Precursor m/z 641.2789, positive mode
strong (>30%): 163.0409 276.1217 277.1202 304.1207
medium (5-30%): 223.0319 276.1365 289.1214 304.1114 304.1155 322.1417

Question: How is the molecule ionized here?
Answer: [2M+H]+
Question: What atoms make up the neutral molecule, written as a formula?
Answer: C16H20N2O5
Question: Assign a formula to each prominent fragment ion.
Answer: 304.1207 C16H18NO5+; 277.1202 C14H17N2O4+; 276.1217 C15H18NO4+; 163.0409 C9H7O3+
Question: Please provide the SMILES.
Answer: COCC1(C(N)=O)CCCN1C(=O)c1ccc2c(c1)OCCO2
Question: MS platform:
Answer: Bruker timsTOF Pro 2
Question: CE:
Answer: 40 eV
Question: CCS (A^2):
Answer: 248.1
